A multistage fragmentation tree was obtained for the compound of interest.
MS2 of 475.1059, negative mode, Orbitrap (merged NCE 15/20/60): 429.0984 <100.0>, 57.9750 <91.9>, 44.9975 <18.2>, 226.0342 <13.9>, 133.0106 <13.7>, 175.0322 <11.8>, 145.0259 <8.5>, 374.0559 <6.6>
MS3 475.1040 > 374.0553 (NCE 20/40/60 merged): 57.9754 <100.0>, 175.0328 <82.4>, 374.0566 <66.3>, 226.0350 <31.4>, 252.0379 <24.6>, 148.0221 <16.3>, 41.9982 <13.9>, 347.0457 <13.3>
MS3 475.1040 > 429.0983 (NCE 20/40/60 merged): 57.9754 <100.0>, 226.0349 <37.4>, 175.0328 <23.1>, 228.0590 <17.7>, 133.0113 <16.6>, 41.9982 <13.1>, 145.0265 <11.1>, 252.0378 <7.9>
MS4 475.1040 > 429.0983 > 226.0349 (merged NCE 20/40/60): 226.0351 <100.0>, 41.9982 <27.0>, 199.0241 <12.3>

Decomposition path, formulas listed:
C22H18F3N4O3S- -(CH2O2)-> C21H16F3N4OS-
1. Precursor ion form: [M+HCOO]-
2. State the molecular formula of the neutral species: C21H17F3N4OS
3. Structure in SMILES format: c12nc(-c3ccccc3)c(CNC(=O)c3ccc(C(F)(F)F)cc3)n1nc(CC)s2
4. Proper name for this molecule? N-({2-ETHYL-6-PHENYLIMIDAZO[2,1-B][1,3,4]THIADIAZOL-5-YL}METHYL)-4-(TRIFLUOROMETHYL)BENZAMIDE
